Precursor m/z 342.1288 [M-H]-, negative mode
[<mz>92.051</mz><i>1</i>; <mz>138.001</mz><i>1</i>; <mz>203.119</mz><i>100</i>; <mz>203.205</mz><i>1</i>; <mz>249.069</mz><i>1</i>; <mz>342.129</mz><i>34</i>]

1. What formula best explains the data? C18H21N3O2S
2. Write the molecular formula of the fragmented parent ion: C18H20N3O2S-
3. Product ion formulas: 203.119 C12H15N2O-
4. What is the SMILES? Cc1nc(CC(=O)N2CCC(C(=O)Nc3ccccc3)CC2)cs1
5. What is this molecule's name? 1-[2-(2-methyl-1,3-thiazol-4-yl)acetyl]-N-phenylpiperidine-4-carboxamide
6. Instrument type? Bruker timsTOF Pro 2
7. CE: 20 eV
8. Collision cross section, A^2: 190.6
